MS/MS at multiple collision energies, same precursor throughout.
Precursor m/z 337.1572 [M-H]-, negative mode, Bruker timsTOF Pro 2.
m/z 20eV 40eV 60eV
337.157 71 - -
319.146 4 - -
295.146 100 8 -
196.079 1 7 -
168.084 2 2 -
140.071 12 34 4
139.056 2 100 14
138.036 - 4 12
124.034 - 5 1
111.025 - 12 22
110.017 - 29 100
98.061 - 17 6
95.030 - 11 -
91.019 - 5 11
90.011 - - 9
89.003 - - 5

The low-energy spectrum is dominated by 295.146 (C15H20FN2O3-), the high-energy spectrum by 110.017 (C6H3FO-).
Question: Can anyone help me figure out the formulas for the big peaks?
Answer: 295.146 C15H20FN2O3-, 140.071 C7H10NO2-, 139.056 C8H8FO-, 138.036 C7H5FNO-, 111.025 C6H4FO-, 110.017 C6H3FO-, 98.061 C5H8NO-, 95.030 C6H4F-
Question: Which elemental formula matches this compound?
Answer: C17H23FN2O4
Question: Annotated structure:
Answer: CCOc1ccc(CNC(=O)C2(O)CCCN(C(C)=O)C2)cc1F
